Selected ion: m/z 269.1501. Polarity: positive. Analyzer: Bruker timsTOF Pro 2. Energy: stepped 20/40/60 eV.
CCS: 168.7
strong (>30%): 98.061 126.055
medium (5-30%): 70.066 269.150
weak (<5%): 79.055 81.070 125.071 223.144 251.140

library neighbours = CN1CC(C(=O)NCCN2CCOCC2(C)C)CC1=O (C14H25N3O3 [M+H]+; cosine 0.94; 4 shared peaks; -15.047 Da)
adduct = [M+H]+
neutral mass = 268.1423
formula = C13H20N2O4
groups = carboxylic acid; amide; lactam
smiles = O=C(CN1CCCC1=O)NC1CCC(C(=O)O)CC1
